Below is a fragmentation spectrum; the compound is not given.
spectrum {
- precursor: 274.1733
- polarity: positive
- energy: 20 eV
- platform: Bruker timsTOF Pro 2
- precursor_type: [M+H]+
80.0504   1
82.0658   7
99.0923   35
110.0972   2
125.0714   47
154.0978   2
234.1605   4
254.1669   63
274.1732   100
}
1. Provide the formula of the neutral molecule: C13H21F2N3O
2. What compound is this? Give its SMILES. O=C(NCCC1CCCC1(F)F)N1CC2CC1CN2
